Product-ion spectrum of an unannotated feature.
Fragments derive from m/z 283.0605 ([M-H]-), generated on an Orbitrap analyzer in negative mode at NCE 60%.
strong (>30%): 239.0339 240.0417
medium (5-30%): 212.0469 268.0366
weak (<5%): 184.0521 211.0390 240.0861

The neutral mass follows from [M-H]- as 283.0605 + 1.0073 = 284.0678 Da.
Candidates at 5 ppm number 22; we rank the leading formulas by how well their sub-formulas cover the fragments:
C7H14FN4O5P -2.8 ppm, 100%
C14H14F2O2S -1.7 ppm, 99%
C16H12O5 -2.5 ppm, 99%
C8H13F5O5 -1.9 ppm, 95%
C8H14ClFN4O4 -3.5 ppm, 95%
Rather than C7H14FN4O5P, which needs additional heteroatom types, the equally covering C16H12O5 is selected (-2.5 ppm, RDBE 11).
What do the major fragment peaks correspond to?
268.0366 C15H8O5-, loss of a methyl radical (CH3)
240.0417 C14H8O4-, loss of C2H3O
239.0339 C14H7O4-, loss of C2H4O
212.0469 C13H8O3-, loss of C3H3O2
Substructures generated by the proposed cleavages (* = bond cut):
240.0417 *c1cc2c(c(*)c1O)C(=O)c1c(O)cccc1C2=O
239.0339 *c1cc2c(c(*)c1O)C(=O)c1c(O)cccc1C2=O
These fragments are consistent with Obtusifolin, C16H12O5 (COc1c(O)c(C)cc2c1C(=O)c1c(O)cccc1C2=O).
Classification: Anthracenes
Has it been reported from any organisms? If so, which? Senna obtusifolia, Senna tora
